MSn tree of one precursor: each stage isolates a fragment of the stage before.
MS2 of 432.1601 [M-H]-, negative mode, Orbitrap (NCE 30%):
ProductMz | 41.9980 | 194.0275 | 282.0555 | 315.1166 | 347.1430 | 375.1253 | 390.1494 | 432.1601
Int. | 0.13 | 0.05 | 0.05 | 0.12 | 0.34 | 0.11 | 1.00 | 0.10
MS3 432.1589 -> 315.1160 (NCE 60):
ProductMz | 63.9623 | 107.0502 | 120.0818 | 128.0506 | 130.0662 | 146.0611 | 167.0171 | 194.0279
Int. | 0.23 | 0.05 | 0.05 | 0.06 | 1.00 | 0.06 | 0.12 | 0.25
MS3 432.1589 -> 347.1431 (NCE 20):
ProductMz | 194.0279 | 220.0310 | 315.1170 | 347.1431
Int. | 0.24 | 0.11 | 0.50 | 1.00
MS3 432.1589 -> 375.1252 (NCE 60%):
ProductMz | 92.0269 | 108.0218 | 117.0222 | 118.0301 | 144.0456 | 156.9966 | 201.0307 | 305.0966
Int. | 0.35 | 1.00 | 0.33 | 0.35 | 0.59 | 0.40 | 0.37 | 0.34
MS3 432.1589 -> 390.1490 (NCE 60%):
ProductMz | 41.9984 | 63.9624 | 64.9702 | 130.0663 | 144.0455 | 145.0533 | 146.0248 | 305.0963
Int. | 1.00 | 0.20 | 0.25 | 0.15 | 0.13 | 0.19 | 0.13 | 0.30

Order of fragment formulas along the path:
C21H26N3O5S- -(C4H7NO3)-> C17H19N2O2S-
C21H26N3O5S- -(C3H3NO2)-> C18H23N2O3S-
C21H26N3O5S- -(C2H2O)-> C19H24N3O4S-
What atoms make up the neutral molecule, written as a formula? C21H27N3O5S. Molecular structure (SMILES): N(C(C)=O)c1onc(C)c1-c1ccc(OC)c(S(=O)(=O)NCCC2=CCCCC2)c1. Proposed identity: N-[4-(3-{[2-(CYCLOHEX-1-EN-1-YL)ETHYL]SULFAMOYL}-4-METHOXYPHENYL)-3-METHYL-1,2-OXAZOL-5-YL]ACETAMIDE.
